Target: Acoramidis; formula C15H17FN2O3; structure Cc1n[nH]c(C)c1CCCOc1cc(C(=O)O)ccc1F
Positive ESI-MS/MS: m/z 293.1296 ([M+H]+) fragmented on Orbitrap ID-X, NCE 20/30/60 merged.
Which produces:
mz,intensity
69.0572,59
109.0760,100
110.0837,17
137.1074,15
139.0190,79
139.0302,16
275.1199,90
293.1307,61
